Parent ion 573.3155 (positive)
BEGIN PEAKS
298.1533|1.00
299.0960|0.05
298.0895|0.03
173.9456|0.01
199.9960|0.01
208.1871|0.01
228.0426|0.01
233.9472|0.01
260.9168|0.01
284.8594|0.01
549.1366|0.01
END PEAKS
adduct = [2M+Na]+
formula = C15H21N3O2
precursor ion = C30H42N6NaO4+
fragments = 298.1533 C15H21N3NaO2+
rdbe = 7
smiles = Cn1ccnc1C1OCCC1NC(=O)C1CC1C1CC1
instrument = Bruker timsTOF Pro 2
collision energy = 20 eV
ccs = 240.4
